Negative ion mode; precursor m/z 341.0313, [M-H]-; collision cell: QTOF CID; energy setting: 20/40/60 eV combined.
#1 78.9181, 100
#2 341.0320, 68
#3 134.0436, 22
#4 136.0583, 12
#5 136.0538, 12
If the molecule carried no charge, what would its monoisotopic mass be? 342.0379. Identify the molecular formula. C14H16BrFN2O2. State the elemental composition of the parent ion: C14H15BrFN2O2-. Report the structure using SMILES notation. C1C(C(=O)NCCc2ccc(F)c(Br)c2)CC(=O)N1C.
